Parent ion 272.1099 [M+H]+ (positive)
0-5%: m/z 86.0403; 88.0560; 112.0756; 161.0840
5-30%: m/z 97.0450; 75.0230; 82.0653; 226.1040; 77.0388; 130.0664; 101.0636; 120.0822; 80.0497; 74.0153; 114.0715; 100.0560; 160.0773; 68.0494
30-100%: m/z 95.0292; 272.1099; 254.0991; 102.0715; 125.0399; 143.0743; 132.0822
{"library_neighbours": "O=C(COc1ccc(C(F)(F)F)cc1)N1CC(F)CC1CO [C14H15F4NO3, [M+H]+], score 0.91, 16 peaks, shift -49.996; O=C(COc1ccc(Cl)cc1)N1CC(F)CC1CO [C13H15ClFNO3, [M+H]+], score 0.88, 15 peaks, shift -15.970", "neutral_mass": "271.1020", "formula": "C13H15F2NO3", "fragments": "254.0991 C13H14F2NO2+, 143.0743 C7H10FNO+, 125.0399 C7H6FO+, 102.0715 C5H9FN+, 95.0292 C6H4F+", "neutral_losses": "H2O (water) to 254.0991", "rdbe": "6", "groups": "amide; alcohol; benzene ring; pyrrolidine; aryl fluoride", "smiles": "O=C(COc1cccc(F)c1)N1CC(F)CC1CO", "instrument": "Bruker timsTOF Pro 2", "collision_energy": "20/40/60 eV combined", "ccs": "159.2"}
